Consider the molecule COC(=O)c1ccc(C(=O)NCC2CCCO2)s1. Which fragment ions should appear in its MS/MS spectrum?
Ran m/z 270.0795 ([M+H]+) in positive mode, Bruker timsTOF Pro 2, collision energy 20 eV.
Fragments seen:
- TALL (over 30%): 168.996 [C7H5O3S+],270.080 [C12H16NO4S+]
- MEDIUM (5 to 30%): 85.066 [C5H9O+],186.023 [C7H8NO3S+]
- SHORT (up to 5%): 252.070 [C12H14NO3S+]
